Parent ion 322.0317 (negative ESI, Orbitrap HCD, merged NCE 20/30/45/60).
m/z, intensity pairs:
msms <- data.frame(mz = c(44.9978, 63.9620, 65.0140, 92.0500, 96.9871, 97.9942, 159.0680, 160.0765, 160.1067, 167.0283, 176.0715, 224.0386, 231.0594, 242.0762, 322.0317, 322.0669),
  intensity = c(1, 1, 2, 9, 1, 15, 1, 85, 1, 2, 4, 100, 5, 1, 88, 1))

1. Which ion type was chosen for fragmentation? [M-H]-
2. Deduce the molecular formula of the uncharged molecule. C13H13N3O3S2
3. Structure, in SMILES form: O=S(=O)(Nc1nccs1)c1ccc(NC(=O)C2CC2)cc1
